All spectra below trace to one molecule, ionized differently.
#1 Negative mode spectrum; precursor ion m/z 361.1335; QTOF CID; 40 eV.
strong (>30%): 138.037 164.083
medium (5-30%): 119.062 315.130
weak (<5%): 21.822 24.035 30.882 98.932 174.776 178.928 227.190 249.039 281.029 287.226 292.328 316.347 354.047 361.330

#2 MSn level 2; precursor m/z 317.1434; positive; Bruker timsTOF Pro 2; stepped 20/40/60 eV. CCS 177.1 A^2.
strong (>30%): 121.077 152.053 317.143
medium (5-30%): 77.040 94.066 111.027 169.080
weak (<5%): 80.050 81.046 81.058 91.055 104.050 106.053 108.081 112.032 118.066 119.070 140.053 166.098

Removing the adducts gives 316.1353 from 361.1335 as [M+HCOO]-; 316.1361 from 317.1434 as [M+H]+.
{"formula": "C16H20N4OS", "fragments": "from the [M+H]+ precursor, 169.080 C8H13N2S+; 152.053 C8H10NS+; 121.077 C7H9N2+; 94.066 C6H8N+", "smiles": "O=C(NCc1nc2c(s1)CCCC2)C1CCc2cn[nH]c2C1"}
